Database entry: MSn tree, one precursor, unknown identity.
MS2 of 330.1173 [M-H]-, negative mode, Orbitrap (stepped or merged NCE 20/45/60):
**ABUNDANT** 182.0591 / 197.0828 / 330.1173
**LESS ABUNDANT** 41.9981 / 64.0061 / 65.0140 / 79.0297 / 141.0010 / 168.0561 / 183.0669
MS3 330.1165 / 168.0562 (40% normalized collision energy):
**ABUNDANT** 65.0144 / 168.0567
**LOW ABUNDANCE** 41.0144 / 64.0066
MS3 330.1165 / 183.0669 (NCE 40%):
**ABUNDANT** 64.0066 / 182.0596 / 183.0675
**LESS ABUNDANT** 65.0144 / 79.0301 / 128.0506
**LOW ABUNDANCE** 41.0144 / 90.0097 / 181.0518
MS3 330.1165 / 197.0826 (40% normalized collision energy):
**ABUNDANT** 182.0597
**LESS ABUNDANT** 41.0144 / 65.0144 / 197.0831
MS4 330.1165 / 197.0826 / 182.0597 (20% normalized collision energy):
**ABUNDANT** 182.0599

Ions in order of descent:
C16H14F2N5O-, minus C6H8F2N2O gives C10H6N3-
C16H14F2N5O-, minus C6H7F2NO gives C10H7N4-
C16H14F2N5O-, minus C5H5F2NO gives C11H9N4-, minus CH3 gives C10H6N4-
Which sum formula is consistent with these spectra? C16H15F2N5O
Connectivity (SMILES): [nH]1nc2c(c(-c3ccccc3)nn2C)c1NC(=O)C1CC1C(F)F
